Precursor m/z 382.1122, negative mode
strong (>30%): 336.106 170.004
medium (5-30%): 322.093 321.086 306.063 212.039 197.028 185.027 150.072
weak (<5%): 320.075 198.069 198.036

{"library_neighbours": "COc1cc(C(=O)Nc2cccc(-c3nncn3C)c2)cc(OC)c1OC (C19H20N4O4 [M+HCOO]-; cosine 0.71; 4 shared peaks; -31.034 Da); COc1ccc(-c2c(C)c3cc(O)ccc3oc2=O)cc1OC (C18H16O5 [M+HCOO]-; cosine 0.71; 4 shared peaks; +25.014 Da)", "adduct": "[M+HCOO]-", "formula": "C17H20FNO3S", "smiles": "COc1cc(C(C)Nc2ccc(C)c(F)c2)ccc1S(C)(=O)=O", "instrument": "Bruker timsTOF Pro 2", "collision_energy": "stepped 20/40/60 eV", "ccs": "190.6"}
